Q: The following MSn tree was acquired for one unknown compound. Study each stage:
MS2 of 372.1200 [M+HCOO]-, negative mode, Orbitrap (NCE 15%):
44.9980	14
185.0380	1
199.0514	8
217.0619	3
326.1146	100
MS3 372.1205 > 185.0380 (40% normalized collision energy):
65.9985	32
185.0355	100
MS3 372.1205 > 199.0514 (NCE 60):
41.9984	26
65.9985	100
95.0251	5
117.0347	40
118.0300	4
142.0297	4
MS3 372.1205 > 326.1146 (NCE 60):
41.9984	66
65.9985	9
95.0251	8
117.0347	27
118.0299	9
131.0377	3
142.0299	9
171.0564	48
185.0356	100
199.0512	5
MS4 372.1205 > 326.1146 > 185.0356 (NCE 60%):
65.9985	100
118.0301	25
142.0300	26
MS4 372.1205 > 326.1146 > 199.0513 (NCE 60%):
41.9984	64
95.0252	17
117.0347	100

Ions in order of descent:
C18H18N3O6- -(C7H11NO4)-> C11H7N2O2-
C18H18N3O6- -(CH2O2)-> C17H16N3O4- -(C7H11NO2)-> C10H5N2O2-
C18H18N3O6- -(CH2O2)-> C17H16N3O4- -(C6H9NO2)-> C11H7N2O2-
formula	C17H17N3O4
smiles	O=C(Cn1cnc2c(oc3ccccc32)c1=O)NC1CCOCC1
